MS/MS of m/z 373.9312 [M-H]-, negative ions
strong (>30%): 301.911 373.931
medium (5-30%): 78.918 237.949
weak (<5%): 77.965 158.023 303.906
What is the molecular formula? C10H9BrF3NO4S. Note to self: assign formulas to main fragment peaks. 301.911 C7H4BrF3NO2S-; 78.918 Br-. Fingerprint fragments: 78.918 = bromide. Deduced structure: c1c(Br)cc(S(=O)(=O)NCCC(=O)O)cc1C(F)(F)F. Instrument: Bruker timsTOF Pro 2. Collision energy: stepped 20/40/60 eV. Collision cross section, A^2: 164.7.
